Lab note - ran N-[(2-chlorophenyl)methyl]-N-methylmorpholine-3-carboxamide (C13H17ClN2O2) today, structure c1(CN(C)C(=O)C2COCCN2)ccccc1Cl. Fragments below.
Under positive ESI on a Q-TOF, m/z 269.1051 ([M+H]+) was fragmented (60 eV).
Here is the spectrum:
moderate	89.0392 [C7H5+]	90.0465 [C7H6+]	99.0005
major	86.0611 [C4H8NO+]	125.0163 [C7H6Cl+]
